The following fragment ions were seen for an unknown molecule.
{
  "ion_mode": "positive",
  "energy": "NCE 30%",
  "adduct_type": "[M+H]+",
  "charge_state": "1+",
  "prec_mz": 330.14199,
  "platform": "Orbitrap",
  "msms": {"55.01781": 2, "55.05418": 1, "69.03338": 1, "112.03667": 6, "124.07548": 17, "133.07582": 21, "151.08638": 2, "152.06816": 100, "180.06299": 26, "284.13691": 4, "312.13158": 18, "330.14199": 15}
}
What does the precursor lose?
H2O (water) to 312.13158
Elemental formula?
C15H18F3N3O2
Structure, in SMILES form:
CCc1ccnc(C(=O)NC2CCCN(CC(F)(F)F)C2=O)c1
